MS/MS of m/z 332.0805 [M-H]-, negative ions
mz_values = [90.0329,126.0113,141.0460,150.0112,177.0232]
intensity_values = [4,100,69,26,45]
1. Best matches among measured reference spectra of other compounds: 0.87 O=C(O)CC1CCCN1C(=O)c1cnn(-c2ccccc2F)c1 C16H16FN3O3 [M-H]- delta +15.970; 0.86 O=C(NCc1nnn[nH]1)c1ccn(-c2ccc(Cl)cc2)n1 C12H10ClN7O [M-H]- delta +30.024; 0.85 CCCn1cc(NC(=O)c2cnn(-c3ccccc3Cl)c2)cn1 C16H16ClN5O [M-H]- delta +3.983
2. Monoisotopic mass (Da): 333.0880
3. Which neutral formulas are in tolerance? C16H16ClN3O3 (-0.7 ppm), C8H18Cl2FN7O2 (-1.6 ppm), C14H12F5N3O (-6.8 ppm); 70 CHNOPSFCl formulas within 10 ppm
4. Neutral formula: C16H16ClN3O3
5. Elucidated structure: CC1(C(=O)O)CCN(C(=O)c2ccn(-c3cccc(Cl)c3)n2)C1
6. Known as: 1-[1-(3-chlorophenyl)-1H-pyrazole-3-carbonyl]-3-methylpyrrolidine-3-carboxylic acid
7. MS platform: Bruker timsTOF Pro 2
8. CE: 60 eV
9. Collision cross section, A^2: 191.2
